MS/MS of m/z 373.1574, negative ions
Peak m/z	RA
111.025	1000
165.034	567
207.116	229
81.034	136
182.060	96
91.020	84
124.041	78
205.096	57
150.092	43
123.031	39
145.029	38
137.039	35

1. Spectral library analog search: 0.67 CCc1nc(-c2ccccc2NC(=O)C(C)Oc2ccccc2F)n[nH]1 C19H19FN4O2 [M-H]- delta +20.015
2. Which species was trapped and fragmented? [M-H]-
3. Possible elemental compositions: C20H23FN2O4 (+1.3 ppm), C16H30F3O2PS (-2.5 ppm), C10H27ClN8O3S (+8.4 ppm); 92 CHNOPSFCl formulas within 10 ppm
4. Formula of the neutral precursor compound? C20H23FN2O4
5. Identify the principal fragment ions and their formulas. 205.096 C11H13N2O2-, 111.025 C6H4FO-, 81.034 C5H5O-
6. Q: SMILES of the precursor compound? Cc1occc1C(=O)NC1CCN(C(=O)C(C)Oc2cccc(F)c2)CC1
7. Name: N-{1-[2-(3-fluorophenoxy)propanoyl]piperidin-4-yl}-2-methylfuran-3-carboxamide
8. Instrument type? Bruker timsTOF Pro 2
9. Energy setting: 40 eV
10. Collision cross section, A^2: 196.7
